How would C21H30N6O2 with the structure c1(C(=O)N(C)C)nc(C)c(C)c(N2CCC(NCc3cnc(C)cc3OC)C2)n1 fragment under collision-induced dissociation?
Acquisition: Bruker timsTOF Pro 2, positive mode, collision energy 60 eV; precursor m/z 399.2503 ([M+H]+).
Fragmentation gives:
strong (>30%): 106.065 [C7H8N+] 77.039 [C6H5+] 79.054
medium (5-30%): 136.076 [C8H10NO+] 163.098 [C8H11N4+]
weak (<5%): 174.103 [C10H12N3+] 191.130 [C10H15N4+] 146.071 [C8H8N3+] 134.072 [C7H8N3+]
